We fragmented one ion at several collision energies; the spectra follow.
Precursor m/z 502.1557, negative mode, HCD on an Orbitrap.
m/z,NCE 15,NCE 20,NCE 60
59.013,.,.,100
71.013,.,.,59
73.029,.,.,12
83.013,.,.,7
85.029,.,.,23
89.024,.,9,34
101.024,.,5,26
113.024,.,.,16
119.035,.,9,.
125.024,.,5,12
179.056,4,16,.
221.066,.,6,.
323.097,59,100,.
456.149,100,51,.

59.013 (C2H3O2-) becomes the base peak at high energy, while 456.149 (C20H26NO11-) holds that role at low energy.
adduct: [M+HCOO]-
fragments: 456.149 C20H26NO11-, 323.097 C12H19O10-, 179.056 C6H11O6-, 125.024 C6H5O3-, 113.024 C5H5O3-, 101.024 C4H5O3-, 89.024 C3H5O3-, 85.029 C4H5O2-
formula: C20H27NO11
smiles: N#CC(OC1OC(COC2OC(CO)C(O)C(O)C2O)C(O)C(O)C1O)c1ccccc1
name: amygdalin
